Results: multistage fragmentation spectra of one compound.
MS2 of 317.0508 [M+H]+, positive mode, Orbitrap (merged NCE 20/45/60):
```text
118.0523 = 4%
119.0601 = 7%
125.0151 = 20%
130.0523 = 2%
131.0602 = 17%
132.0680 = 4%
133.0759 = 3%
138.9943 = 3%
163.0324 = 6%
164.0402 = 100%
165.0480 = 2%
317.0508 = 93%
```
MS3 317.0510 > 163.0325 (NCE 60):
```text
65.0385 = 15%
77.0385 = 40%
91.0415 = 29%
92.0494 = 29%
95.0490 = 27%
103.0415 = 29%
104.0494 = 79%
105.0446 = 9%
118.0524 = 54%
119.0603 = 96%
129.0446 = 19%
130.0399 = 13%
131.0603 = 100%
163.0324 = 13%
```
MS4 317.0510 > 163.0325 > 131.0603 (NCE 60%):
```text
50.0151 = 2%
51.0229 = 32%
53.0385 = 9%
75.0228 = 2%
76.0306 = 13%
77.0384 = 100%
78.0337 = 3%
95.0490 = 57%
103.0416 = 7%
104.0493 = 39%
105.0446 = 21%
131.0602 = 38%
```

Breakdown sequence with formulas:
C16H14ClN2OS+ -(C8H7ClO)-> C8H7N2S+ -(S)-> C8H7N2+
{"formula": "C16H13ClN2OS", "smiles": "Cn1c(SCC(=O)c2ccc(Cl)cc2)nc2ccccc21"}
